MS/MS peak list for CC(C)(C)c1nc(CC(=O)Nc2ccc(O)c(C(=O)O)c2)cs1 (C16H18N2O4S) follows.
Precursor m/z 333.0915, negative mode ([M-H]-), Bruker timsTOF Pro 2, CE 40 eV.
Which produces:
<peaks>
* 70.995 <50>
* 78.034 <42> C5H4N-
* 106.029 <115> C6H4NO-
* 107.037 <475>
* 108.045 <400> C6H6NO-
* 134.025 <1000> C7H4NO2-
* 180.049 <45> C9H10NOS-
* 289.102 <912> C15H17N2O2S-
</peaks>
